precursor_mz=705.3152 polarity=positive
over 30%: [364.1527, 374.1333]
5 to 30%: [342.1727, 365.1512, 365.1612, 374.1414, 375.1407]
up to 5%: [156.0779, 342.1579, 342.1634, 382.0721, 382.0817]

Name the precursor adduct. [2M+Na]+. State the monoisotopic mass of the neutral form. 341.1627. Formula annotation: C20H23NO4. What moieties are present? amide, methoxy, benzene ring. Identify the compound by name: 2-(2,3-dihydro-1,4-benzodioxin-6-yl)-N-ethyl-N-[(4-methoxyphenyl)methyl]acetamide. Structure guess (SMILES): CCN(Cc1ccc(OC)cc1)C(=O)Cc1ccc2c(c1)OCCO2. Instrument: Bruker timsTOF Pro 2. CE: 40 eV. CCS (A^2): 257.3.
